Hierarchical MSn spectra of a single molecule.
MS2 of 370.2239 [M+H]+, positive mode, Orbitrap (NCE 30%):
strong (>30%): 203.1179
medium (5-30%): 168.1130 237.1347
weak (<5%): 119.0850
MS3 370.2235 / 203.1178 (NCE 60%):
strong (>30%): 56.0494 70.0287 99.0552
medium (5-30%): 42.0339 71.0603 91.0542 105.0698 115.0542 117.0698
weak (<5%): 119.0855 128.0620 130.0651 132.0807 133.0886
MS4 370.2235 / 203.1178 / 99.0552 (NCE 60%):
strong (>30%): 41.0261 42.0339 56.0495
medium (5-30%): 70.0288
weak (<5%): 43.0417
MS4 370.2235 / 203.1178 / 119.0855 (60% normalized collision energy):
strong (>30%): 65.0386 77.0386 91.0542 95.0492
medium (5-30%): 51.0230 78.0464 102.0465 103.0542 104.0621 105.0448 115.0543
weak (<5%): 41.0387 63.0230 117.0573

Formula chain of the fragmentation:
C20H28N5O2+, minus C8H13N3O gives C12H15N2O+, minus C8H8 gives C4H7N2O+
C20H28N5O2+, minus C8H13N3O gives C12H15N2O+, minus C3H4N2O gives C9H11+
Based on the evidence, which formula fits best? C20H27N5O2
Give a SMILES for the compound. o1nc(C)nc1C1CCCN(C(=O)NCCN2CCc3ccccc3C2)C1
